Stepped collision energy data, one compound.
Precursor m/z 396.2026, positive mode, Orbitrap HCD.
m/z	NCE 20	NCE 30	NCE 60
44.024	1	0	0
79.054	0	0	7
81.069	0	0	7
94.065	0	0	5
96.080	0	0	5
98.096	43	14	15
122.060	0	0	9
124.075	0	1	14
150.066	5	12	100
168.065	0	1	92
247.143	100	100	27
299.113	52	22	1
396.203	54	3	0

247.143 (C14H19N2O2+) rules the low-energy spectrum, and 150.066 (C7H8N3O+) rules the high-energy one.
- Precursor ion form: [M+H]+
- What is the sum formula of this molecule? C21H25N5O3
- Propose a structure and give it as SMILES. C(Oc1ccc2nc(C)cn2n1)C1CCN(C(=O)c2noc3c2CCCC3)CC1
